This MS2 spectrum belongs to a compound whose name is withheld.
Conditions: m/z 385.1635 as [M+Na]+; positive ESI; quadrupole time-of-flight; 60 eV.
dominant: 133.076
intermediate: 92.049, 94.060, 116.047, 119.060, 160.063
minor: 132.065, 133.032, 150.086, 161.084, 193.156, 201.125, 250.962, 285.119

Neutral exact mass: 362.1743. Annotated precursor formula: C21H22N4NaO2+. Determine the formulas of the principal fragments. 160.063 C9H8N2O+; 133.076 C8H9N2+; 119.060 C7H7N2+; 116.047 C6H7NNa+; 92.049 C6H6N+. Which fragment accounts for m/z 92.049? C6H6N+. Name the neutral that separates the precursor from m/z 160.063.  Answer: C12H14N2NaO. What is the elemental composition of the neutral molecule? C21H22N4O2. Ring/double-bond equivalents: 13. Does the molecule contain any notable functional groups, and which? lactam, aniline nitrogen, benzene ring. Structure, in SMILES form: CC1CN(Cc2nc(CCc3ccccc3)no2)c2ccccc2NC1=O.
